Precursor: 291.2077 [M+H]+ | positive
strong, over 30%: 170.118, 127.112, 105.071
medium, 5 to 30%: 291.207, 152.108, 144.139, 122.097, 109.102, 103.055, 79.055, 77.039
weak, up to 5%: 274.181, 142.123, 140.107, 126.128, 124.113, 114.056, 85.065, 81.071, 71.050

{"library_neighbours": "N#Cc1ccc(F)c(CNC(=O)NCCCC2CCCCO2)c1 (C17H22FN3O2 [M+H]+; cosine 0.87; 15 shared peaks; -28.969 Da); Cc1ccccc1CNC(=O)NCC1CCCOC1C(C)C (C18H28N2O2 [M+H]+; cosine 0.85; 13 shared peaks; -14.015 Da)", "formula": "C17H26N2O2", "precursor_ion": "C17H27N2O2+", "fragments": "170.118 C9H16NO2+; 127.112 C8H15O+; 105.071 C8H9+", "diagnostic_ions": "77.039 = phenyl", "groups": "urea; benzene ring", "smiles": "Cc1ccccc1CNC(=O)NCCCC1CCCCO1", "instrument": "Bruker timsTOF Pro 2", "collision_energy": "stepped 20/40/60 eV", "ccs": "169.7"}
